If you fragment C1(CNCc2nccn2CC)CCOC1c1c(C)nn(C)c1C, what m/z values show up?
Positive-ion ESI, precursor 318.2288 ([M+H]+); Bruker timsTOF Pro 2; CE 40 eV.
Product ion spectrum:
109.0767:1.00|138.1028:0.17|123.0917:0.10|81.0455:0.09|181.1346:0.05|151.1236:0.04|165.1397:0.04|193.1331:0.03
